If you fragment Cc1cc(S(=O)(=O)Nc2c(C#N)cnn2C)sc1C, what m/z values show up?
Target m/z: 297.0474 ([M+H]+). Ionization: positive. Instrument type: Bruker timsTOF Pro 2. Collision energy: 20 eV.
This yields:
LARGE (>30%):
174.9889 297.0485 185.0134
MEDIUM (5-30%):
127.0220 111.0265
SMALL (<5%):
121.0512 233.0883 176.9839 122.0590 176.9876 187.0084
